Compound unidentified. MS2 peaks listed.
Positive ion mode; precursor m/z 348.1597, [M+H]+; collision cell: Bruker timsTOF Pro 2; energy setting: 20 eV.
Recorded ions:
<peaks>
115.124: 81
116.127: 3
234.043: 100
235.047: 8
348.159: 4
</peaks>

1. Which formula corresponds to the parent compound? C17H22ClN5O
2. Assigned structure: Cc1cc(NC(=O)N2CCCN(C)CC2)nn1-c1ccc(Cl)cc1
3. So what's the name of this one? N-[1-(4-chlorophenyl)-5-methyl-1H-pyrazol-3-yl]-4-methyl-1,4-diazepane-1-carboxamide
